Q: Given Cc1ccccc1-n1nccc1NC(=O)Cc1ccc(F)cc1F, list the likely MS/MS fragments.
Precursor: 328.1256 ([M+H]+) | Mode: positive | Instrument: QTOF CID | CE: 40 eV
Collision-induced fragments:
120.081 25, 127.036 21, 130.066 15, 132.069 28, 133.076 30, 147.092 45, 157.077 9, 174.103 100
